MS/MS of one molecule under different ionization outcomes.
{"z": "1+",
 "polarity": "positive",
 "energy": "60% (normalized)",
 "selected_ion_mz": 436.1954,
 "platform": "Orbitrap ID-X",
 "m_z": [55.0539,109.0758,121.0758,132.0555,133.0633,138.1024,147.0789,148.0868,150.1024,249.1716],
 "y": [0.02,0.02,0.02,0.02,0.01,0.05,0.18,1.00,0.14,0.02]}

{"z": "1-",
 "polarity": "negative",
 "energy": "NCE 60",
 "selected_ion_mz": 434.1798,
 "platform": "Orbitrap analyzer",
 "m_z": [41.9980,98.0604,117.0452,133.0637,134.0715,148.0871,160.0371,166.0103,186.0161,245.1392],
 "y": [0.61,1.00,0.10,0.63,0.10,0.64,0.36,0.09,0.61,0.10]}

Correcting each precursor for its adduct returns 435.1881 from 436.1954 as [M+H]+; 435.1871 from 434.1798 as [M-H]-.
formula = C21H24F3N5O2
fragments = from the [M+H]+ precursor, 150.1024 C8H12N3+; 148.0868 C8H10N3+; 147.0789 C8H9N3+; 138.1024 C7H12N3+
smiles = O=C(NCc1nc2c(n1C)CN(C(=O)Nc1ccc(C(F)(F)F)cc1)CC2)C1CCC1
